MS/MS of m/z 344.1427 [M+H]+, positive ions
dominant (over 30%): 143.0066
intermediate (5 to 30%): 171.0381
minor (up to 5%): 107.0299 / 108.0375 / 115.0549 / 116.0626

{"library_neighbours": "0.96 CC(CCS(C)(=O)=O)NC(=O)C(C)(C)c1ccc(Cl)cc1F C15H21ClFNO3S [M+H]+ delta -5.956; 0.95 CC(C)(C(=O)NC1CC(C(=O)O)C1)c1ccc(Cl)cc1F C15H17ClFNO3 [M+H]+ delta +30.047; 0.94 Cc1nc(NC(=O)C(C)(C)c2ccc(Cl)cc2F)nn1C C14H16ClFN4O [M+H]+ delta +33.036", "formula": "C17H23ClFNO3", "fragments": "171.0381 C9H9ClF+", "groups": "amide, alcohol, benzene ring, aryl fluoride, aryl chloride", "name": "2-(4-chloro-2-fluorophenyl)-N-{[3-(2-hydroxyethyl)oxolan-3-yl]methyl}-2-methylpropanamide", "smiles": "CC(C)(C(=O)NCC1(CCO)CCOC1)c1ccc(Cl)cc1F", "instrument": "Bruker timsTOF Pro 2", "collision_energy": "60 eV", "ccs": "173.6"}
